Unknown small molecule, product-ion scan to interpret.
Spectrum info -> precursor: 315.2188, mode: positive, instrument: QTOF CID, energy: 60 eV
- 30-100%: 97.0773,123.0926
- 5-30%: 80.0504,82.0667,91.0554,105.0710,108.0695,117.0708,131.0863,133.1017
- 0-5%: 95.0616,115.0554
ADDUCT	[M+H]+
FORMULA	C18H26N4O
GROUPS	urea, benzene ring, pyrazole
SMILES	c1c(C(C)NC(=O)NC(C)c2cc(C)ccc2C)c(C)nn1C
NAME	3-[1-(1,3-dimethyl-1H-pyrazol-4-yl)ethyl]-1-[1-(2,5-dimethylphenyl)ethyl]urea
